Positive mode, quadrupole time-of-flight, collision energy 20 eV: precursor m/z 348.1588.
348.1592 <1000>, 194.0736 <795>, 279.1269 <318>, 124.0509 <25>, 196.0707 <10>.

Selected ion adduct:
[M+H]+
Give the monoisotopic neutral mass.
347.1513
Which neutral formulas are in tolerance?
C17H22ClN5O (+0.7 ppm), C22H21NO3 (-1.8 ppm), C15H26NO6P (+5.0 ppm); 60 CHNOPSFCl formulas within 10 ppm
What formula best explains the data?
C17H22ClN5O
Can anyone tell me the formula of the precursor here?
C17H23ClN5O+
Calc. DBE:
9
State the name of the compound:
N-[1-(4-chlorophenyl)piperidin-4-yl]-N-methyl-3-(1H-1,2,4-triazol-1-yl)propanamide
Structure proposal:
C1CN(c2ccc(Cl)cc2)CCC1N(C)C(=O)CCn1cncn1
